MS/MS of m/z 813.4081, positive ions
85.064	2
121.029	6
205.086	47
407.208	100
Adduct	[2M+H]+
Formula	C23H26N4O3
Precursor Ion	C46H53N8O6+
Fragments	407.208 C23H27N4O3+, 205.086 C12H13O3+, 121.029 C7H5O2+
Groups	amide, benzene ring, pyridine, piperidine
Smiles	O=C(c1ccc(OCC2CCCO2)cc1)N1CCC(c2nnc3ccccn23)CC1
Instrument	Bruker timsTOF Pro 2
Collision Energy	stepped 20/40/60 eV
Ccs	289.3
